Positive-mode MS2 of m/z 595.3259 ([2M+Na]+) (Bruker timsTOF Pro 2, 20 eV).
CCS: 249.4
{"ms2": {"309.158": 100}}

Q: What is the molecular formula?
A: C17H22N2O2
Q: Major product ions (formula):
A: 309.158 C17H22N2NaO2+
